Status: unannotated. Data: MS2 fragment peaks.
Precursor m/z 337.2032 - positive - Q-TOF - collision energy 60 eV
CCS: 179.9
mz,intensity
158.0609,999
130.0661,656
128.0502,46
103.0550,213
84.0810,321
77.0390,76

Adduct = [M+H]+
Formula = C20H24N4O
Smiles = Cc1cc(C)n(C2CCCN(C(=O)c3c(C)[nH]c4ccccc34)C2)n1
